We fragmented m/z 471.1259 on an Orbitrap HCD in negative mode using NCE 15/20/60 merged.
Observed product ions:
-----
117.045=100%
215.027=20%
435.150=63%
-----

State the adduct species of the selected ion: [M+Cl]-
Possible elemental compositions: C23H24N4O3S (-0.9 ppm), C22H32Cl2F2S (-1.1 ppm), C17H35Cl2FN2OS2 (+3.0 ppm), C14H23F2N8O4P (+3.9 ppm), C20H22F6N2O2 (-4.7 ppm); 107 CHNOPSFCl formulas within 5 ppm
Write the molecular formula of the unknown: C23H24N4O3S
What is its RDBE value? 14
2D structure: O=C(Cc1csc(Nc2ccccc2)n1)N1CCN(Cc2ccc3c(c2)OCO3)CC1
